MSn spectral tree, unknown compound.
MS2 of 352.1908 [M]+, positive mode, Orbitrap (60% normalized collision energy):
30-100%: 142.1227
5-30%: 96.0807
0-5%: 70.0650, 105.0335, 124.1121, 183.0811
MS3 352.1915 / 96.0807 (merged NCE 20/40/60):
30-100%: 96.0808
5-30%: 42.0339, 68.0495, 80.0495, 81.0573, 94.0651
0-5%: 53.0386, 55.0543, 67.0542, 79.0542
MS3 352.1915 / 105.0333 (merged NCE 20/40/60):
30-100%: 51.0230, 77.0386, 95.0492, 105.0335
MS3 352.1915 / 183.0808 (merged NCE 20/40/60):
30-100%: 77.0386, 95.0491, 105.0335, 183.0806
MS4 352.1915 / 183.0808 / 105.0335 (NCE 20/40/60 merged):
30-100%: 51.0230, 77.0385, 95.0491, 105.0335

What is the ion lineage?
C22H26NO3+, minus C16H16O3 gives C6H10N+
C22H26NO3+, minus C15H21NO2 gives C7H5O+
C22H26NO3+, minus C9H15NO2 gives C13H11O+, minus C6H6 gives C7H5O+
What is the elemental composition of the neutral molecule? C22H26NO3+
Q: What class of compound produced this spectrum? Benzenoids > Benzene and substituted derivatives > Diphenylmethanes
Molecular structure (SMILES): C[N+]12CCC(CC1)C(OC(=O)C(O)(c1ccccc1)c1ccccc1)C2
Which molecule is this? clidinium
